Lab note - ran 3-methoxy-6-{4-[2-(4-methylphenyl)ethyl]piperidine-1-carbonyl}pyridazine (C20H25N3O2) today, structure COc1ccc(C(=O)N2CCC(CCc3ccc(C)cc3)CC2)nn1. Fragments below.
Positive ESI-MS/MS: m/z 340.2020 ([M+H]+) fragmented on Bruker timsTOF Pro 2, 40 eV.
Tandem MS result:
peak_list = [(81.045,11,"C4H5N2+"),(82.030,7,"C4H4NO+"),(83.025,3),(105.070,29,"C8H9+"),(109.040,78,"C5H5N2O+"),(131.086,8,"C10H11+"),(137.035,100,"C6H5N2O2+"),(145.102,5,"C11H13+"),(155.047,3),(166.062,7,"C7H8N3O2+"),(202.160,8,"C14H20N+"),(340.203,12,"C20H26N3O2+")]
